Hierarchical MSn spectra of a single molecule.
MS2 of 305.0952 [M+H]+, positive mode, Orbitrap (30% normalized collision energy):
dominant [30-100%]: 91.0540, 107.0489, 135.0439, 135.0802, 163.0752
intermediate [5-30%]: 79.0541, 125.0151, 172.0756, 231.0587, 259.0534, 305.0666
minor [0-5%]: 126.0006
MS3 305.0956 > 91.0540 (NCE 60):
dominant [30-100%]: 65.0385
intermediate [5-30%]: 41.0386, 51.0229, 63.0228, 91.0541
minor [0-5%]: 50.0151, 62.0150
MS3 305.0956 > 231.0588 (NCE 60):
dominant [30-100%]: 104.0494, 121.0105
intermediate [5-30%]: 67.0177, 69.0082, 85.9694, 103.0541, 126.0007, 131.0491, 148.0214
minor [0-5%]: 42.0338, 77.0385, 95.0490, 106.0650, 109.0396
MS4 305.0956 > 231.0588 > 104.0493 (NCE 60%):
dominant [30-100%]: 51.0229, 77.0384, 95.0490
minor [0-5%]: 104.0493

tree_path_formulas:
C15H17N2O3S+ -(C8H10N2O3S)-> C7H7+
C15H17N2O3S+ -(C3H6O2)-> C12H11N2OS+
Formula	C15H16N2O3S
Name	ETHYL 2-[(4-HYDROXY-6-METHYLPYRIMIDIN-2-YL)SULFANYL]-2-PHENYLACETATE
Smiles	c1cccc(C(Sc2nc(=O)cc(C)[nH]2)C(=O)OCC)c1
